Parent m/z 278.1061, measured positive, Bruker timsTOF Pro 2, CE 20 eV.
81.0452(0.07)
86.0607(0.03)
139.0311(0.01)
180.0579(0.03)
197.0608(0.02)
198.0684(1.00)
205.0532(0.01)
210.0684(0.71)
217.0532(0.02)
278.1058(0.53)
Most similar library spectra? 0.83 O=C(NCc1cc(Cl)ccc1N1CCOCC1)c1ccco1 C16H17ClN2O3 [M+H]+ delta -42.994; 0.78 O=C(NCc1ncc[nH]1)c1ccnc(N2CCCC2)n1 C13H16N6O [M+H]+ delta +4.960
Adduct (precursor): [M+H]+
What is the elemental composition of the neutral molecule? C14H16ClN3O
Which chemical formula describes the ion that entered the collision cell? C14H17ClN3O+
Ring/double-bond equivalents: 8
Write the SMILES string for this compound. Clc1ccc(C2CN(Cc3ncc[nH]3)CCO2)cc1
